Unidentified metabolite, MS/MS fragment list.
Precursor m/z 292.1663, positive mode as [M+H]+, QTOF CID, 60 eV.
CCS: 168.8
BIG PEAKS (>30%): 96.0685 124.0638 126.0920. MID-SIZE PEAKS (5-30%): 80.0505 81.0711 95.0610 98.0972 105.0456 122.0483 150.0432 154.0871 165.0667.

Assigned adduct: [M+H]+. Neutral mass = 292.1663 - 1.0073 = 291.1590 Da.
Searched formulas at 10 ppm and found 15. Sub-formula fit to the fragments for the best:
C8H21N9OS +0.2 ppm, 97%
C15H21N3O3 +2.5 ppm, 100%
C10H22ClN7O +5.5 ppm, 97%
Best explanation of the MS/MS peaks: C15H21N3O3 (+2.5 ppm, RDBE 7).
Main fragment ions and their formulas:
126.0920 C7H12NO+, loss of C8H10N2O2
124.0638 C6H8N2O+, loss of C9H14NO2
98.0972 C6H12N+, loss of C9H10N2O3
96.0685 C5H8N2+, loss of C10H14NO3
95.0610 C5H7N2+, loss of C10H15NO3
Annotation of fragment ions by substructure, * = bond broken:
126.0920 *CC1CCCCNC1=O
Hence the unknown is COc1ccc(NC(=O)CC2CCCCNC2=O)c(C)n1, corresponding to C15H21N3O3.
